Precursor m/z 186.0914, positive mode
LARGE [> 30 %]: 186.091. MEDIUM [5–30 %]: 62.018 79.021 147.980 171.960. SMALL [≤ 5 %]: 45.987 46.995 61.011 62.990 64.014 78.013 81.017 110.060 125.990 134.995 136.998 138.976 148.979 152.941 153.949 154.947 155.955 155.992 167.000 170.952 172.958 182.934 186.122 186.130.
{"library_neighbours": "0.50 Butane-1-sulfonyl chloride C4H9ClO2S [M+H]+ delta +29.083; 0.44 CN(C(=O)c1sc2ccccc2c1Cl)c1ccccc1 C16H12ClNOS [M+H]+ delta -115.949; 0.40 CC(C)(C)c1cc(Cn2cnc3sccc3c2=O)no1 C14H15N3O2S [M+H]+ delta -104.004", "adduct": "[M+H]+", "formula": "C12H11NO", "precursor_ion": "C12H12NO+", "instrument": "Orbitrap ID-X", "collision_energy": "NCE 20%"}
